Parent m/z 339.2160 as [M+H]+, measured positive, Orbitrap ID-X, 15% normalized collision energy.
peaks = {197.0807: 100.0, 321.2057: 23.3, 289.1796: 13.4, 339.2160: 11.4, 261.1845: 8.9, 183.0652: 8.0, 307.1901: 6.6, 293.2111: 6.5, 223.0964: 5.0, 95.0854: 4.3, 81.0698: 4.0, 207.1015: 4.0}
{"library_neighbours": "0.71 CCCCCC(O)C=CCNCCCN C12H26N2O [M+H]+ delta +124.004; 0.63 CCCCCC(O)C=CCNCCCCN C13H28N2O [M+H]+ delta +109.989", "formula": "C19H30O5", "precursor_ion": "C19H31O5+", "fragments": "321.2057 C19H29O4+, 289.1796 C18H25O3+, 197.0807 C10H13O4+", "class": "Lipids and lipid-like molecules > Prenol lipids > Quinone and hydroquinone lipids", "groups": "ketone, alcohol, methoxy, long alkyl chain", "smiles": "COC1=C(OC)C(=O)C(CCCCCCCCCCO)=C(C)C1=O", "name": "idebenone"}
